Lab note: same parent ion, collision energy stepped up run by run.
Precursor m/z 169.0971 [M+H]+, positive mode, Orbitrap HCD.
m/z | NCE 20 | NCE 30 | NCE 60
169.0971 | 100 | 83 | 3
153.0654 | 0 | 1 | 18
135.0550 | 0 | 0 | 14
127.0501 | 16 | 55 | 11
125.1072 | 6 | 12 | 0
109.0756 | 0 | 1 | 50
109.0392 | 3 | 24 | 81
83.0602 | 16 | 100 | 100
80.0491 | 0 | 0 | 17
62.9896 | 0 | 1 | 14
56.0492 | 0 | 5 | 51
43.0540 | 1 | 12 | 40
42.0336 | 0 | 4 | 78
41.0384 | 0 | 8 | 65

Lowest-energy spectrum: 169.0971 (C8H13N2O2+) on top. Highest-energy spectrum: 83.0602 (C4H7N2+) on top.
What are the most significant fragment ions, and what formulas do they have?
153.0654 C7H9N2O2+, 135.0550 C7H7N2O+, 127.0501 C5H7N2O2+, 125.1072 C7H13N2+, 109.0756 C6H9N2+, 109.0392 C5H5N2O+, 83.0602 C4H7N2+, 43.0540 C3H7+
Top-ranked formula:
C8H12N2O2
Proposed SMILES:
CC(C)c1c(C(=O)O)cnn1C
Any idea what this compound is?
1-methyl-5-(propan-2-yl)-1H-pyrazole-4-carboxylic acid
